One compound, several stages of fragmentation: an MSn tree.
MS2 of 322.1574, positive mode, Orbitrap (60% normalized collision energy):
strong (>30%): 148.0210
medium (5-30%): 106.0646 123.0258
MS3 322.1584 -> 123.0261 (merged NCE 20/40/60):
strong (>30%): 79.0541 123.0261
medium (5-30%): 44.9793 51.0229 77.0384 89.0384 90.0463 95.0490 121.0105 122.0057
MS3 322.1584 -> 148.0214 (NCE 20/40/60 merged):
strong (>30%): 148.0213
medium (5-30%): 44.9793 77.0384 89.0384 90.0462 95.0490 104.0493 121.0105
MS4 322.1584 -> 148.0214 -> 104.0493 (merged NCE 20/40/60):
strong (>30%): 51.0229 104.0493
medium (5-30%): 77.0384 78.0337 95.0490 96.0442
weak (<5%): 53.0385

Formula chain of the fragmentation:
C16H24N3O2S+ -(C8H18N2O2)-> C8H6NS+ -(CS)-> C7H6N+
1. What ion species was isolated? [M+H]+
2. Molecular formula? C16H23N3O2S
3. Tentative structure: CCCC(=O)NC(=S)Nc1ccc(CN2CCOCC2)cc1
4. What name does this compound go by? N-{[4-(morpholin-4-ylmethyl)phenyl]carbamothioyl}butanamide
